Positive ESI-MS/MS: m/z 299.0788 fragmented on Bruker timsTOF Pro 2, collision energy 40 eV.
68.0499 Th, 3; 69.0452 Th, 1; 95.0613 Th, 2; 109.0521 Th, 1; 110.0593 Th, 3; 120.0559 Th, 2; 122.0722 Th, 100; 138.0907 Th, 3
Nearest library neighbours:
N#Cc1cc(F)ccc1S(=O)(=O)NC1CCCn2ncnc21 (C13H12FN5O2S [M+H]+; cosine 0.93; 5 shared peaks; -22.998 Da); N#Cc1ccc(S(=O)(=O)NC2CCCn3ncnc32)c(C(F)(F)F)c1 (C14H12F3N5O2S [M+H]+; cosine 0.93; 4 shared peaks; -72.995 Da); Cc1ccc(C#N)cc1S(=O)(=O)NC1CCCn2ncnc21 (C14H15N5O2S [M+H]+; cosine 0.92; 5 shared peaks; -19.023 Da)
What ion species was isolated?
[M+H]+
What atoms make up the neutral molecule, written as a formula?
C9H13F3N4O2S
What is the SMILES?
CC(C(F)(F)F)S(=O)(=O)NC1CCCn2ncnc21
